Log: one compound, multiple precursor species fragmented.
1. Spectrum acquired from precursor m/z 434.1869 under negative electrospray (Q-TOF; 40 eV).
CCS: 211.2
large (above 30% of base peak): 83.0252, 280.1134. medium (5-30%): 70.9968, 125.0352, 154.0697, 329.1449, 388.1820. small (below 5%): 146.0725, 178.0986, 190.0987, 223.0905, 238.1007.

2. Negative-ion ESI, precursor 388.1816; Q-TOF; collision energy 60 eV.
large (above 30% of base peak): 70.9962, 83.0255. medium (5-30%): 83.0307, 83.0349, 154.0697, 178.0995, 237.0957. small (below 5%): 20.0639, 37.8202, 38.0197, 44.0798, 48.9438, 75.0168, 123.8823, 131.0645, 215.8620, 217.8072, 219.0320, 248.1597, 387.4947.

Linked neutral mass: 389.1887 from 434.1869 as [M+HCOO]-, 389.1889 from 388.1816 as [M-H]-
{"formula": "C19H27N5O2S", "fragments": "from the [M+HCOO]- precursor, 388.1820 C19H26N5O2S-, 329.1449 C17H21N4OS-, 280.1134 C13H18N3O2S-, 154.0697 C8H12NS-, 125.0352 C5H5N2O2-", "smiles": "CC(=O)NC1CN(C(=O)c2sc(C(C)(C)C)nc2C)CC1c1ccnn1C"}
